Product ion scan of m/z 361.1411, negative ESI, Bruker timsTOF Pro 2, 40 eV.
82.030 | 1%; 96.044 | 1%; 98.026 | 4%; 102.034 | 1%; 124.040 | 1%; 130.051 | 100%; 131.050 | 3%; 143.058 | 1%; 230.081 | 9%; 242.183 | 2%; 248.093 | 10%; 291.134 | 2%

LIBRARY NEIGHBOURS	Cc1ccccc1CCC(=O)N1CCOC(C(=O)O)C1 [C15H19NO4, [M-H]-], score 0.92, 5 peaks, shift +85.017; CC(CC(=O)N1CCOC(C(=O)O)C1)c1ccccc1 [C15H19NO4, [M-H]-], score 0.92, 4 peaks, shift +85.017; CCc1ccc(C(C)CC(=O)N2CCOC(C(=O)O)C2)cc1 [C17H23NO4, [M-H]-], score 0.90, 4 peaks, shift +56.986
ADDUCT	[M-H]-
NEUTRAL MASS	362.1478
FORMULA	C18H22N2O6
SMILES	O=C(O)C1CN(C(=O)C2CC(=O)N(Cc3ccc(OC)cc3)C2)CCO1
